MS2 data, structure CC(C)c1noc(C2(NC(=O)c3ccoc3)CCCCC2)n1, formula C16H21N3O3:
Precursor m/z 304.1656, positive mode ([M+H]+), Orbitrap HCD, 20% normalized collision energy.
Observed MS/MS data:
{"peaks": [
  {"mz": 81.0694, "intensity": 49, "assignment": "C6H9+"},
  {"mz": 95.0123, "intensity": 257, "assignment": "C5H3O2+"},
  {"mz": 98.0959, "intensity": 25, "assignment": "C6H12N+"},
  {"mz": 109.0644, "intensity": 35, "assignment": "C7H9O+"},
  {"mz": 112.0388, "intensity": 203, "assignment": "C5H6NO2+"},
  {"mz": 192.1018, "intensity": 751, "assignment": "C11H14NO2+"},
  {"mz": 193.1334, "intensity": 999, "assignment": "C11H17N2O+"},
  {"mz": 304.1657, "intensity": 382, "assignment": "C16H22N3O3+"}
]}
